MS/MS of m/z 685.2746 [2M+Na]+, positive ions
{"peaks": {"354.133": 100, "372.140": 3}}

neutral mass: 331.1420
formula: C18H21NO5
rdbe: 9
instrument: Bruker timsTOF Pro 2
collision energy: 20 eV
ccs: 272.4
